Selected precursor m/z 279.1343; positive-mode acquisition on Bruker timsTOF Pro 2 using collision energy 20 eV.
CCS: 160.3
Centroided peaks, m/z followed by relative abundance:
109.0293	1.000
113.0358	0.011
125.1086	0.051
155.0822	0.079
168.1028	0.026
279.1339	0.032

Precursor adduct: [M+H]+
Possible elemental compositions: C14H24ClFS (-0.4 ppm), C14H18N2O4 (+1.3 ppm), C15H14N6 (-3.5 ppm); 18 CHNOPSFCl formulas within 10 ppm
Give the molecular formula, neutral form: C14H18N2O4
Q: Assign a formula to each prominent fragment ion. 155.0822 C7H11N2O2+; 125.1086 C7H13N2+; 109.0293 C6H5O2+
Canonical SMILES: CCCN(C(=O)c1ccc(C)o1)C1CC(=O)N(C)C1=O
